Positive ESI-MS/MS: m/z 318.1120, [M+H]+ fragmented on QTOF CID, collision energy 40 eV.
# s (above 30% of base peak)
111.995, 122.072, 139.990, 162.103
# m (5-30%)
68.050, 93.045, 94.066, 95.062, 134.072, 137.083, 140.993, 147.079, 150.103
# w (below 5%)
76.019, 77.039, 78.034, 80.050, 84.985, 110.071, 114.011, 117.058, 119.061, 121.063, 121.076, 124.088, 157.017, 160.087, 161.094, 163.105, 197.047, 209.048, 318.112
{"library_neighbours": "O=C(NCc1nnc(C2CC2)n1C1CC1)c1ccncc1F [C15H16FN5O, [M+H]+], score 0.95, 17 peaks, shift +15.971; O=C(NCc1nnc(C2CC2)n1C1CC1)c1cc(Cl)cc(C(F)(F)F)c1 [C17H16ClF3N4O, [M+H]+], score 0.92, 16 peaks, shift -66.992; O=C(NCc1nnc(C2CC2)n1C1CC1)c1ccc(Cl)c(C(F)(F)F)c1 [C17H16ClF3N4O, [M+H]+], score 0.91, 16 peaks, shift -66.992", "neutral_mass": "317.1043", "candidate_formulas": "C10H13F2N7O3 (-0.2 ppm), C7H18Cl2FN9 (+0.3 ppm), C15H16ClN5O (+1.2 ppm), C20H15NO3 (-1.5 ppm), C12H16FN3O6 (+7.6 ppm); 56 CHNOPSFCl formulas within 10 ppm", "formula": "C15H16ClN5O", "smiles": "O=C(NCc1nnc(C2CC2)n1C1CC1)c1ccncc1Cl"}
